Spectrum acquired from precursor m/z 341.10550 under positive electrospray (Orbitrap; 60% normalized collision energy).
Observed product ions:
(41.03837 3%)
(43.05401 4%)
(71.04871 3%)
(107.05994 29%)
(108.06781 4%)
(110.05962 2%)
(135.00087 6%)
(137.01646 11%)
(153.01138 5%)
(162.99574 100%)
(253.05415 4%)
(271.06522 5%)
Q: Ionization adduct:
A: [M+H]+
Q: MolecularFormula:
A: C17H16N4O2S
Q: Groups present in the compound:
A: amide, benzene ring
Q: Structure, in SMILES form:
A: c1cc(NC(=O)CCC)ccc1NC(=O)c1ccc2nsnc2c1
